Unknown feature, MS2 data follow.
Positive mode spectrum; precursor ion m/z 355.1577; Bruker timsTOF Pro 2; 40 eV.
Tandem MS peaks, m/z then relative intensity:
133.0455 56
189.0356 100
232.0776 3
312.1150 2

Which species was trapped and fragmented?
[M+H]+
Assign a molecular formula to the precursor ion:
C19H20FN4O2+
Any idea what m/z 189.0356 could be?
C11H6FO2+
What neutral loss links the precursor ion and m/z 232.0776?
C6H9N3
Proposed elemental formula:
C19H19FN4O2
Q: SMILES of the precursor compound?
Cn1cc(N2CCN(C(=O)c3ccc(-c4ccccc4F)o3)CC2)cn1
